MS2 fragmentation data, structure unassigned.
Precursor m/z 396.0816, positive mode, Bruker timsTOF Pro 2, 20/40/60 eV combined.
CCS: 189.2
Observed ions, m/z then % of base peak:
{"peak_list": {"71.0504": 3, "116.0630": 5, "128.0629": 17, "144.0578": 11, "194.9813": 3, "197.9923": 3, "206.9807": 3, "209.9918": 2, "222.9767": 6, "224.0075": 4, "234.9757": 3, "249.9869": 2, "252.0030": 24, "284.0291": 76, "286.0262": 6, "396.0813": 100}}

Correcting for [M+H]+, the parent compound comes out at 396.0816 - 1.0073 = 395.0743 Da.
The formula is C18H22BrNO4 (+2.8 ppm, RDBE 8).
Candidate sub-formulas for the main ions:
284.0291 C12H15BrNO2+, loss of C6H8O2
252.0030 C11H11BrNO+, loss of C7H12O3
224.0075 C10H11BrN+, loss of C8H12O4
222.9767 C10H8BrO+, loss of C8H15NO3
144.0578 C10H8O+, loss of C8H15BrNO3
128.0629 C10H8+, loss of C8H15BrNO4
116.0630 C9H8+, loss of C9H15BrNO4
Explained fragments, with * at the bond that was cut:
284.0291 *N1CC(C(=O)OC)C(c2ccc(Br)cc2)C1
224.0075 *C1CN(*)CC1c1ccc(Br)cc1
Structure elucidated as N1(C(=O)CC2CCCO2)CC(C(=O)OC)C(c2ccc(Br)cc2)C1; its formula is C18H22BrNO4.
